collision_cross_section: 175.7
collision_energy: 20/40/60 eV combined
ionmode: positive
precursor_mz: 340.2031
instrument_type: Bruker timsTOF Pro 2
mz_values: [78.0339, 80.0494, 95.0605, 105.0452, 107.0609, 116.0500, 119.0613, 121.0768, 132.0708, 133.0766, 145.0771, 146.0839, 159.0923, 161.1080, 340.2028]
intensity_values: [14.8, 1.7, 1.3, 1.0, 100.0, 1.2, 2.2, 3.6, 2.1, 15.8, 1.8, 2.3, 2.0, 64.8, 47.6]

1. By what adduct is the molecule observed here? [M+H]+
2. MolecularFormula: C20H25N3O2
3. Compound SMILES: Cc1ccccc1OCC(=O)N(C)C1CCN(c2ccccn2)CC1
